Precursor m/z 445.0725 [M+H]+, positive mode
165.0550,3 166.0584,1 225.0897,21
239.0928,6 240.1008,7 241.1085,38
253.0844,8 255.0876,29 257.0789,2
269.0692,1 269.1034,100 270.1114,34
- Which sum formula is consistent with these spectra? C20H17ClN4O4S
- Main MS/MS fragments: 269.1034 C14H13N4O2+; 255.0876 C13H11N4O2+; 241.1085 C13H13N4O+; 239.0928 C13H11N4O+
- SMILES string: COc1ccc2nc(-c3ccc(OC)c(NS(=O)(=O)c4ccccc4Cl)c3)cn2n1
- Instrument: Orbitrap ID-X
- CE: 45% (normalized)
